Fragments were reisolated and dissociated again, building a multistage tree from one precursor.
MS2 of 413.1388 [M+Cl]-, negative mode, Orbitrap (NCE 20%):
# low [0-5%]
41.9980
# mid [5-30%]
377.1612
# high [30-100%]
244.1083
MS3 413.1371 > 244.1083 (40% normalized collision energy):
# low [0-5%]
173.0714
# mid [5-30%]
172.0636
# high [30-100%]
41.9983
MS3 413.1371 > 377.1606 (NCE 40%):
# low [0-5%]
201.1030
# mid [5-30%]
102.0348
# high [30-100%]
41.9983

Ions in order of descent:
C21H22ClN4O3- -(C8H8ClNO)-> C13H14N3O2-
C21H22ClN4O3- -(ClH)-> C21H21N4O3-
Deduce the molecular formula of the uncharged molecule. C21H22N4O3. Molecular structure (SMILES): CCOc1ncc(C)c2c1C(c1ccc(C#N)cc1OC)C(C(N)=O)=C(C)N2. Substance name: Finerenone.
